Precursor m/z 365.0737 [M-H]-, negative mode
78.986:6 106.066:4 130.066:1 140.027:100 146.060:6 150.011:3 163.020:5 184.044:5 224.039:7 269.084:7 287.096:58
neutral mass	366.0805
candidate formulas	C17H19ClN2O3S (+1.3 ppm), C10H21F2N2O6PS (-4.4 ppm), C19H20Cl2O3 (+5.5 ppm); 156 CHNOPSFCl formulas within 10 ppm
formula	C17H19ClN2O3S
smiles	Cc1ccc(N(CC(=O)Nc2ccc(Cl)cc2C)S(C)(=O)=O)cc1
instrument	Bruker timsTOF Pro 2
collision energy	40 eV
ccs	188.2
